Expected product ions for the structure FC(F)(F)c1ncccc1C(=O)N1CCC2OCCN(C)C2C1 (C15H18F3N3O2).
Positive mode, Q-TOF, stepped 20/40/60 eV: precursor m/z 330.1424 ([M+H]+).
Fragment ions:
ms2 = [
    (330.1438, 100.0, "C15H19F3N3O2+"),
    (174.0170, 48.4, "C7H3F3NO+"),
    (146.0218, 36.1, "C6H3F3N+"),
    (255.0746, 11.8, "C12H10F3N2O+"),
    (140.1077, 9.4, "C8H14NO+"),
    (96.0250, 7.7),
    (88.0767, 2.9, "C4H10NO+")
]
CCS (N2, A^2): 171.6
